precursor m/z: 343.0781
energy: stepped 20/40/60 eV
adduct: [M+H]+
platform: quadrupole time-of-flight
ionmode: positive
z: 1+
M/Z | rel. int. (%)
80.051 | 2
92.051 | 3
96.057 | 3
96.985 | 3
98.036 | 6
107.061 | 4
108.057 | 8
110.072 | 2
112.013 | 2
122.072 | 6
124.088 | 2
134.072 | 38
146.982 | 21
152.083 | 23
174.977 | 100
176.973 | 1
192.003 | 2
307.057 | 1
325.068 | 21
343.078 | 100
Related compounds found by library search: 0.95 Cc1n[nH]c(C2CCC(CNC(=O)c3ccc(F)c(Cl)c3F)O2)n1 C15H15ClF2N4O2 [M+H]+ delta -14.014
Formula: C14H13ClF2N4O2
What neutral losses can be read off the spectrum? H2O (water) to 325.068
Structure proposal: O=C(NCC1CCC(c2ncn[nH]2)O1)c1c(F)ccc(F)c1Cl
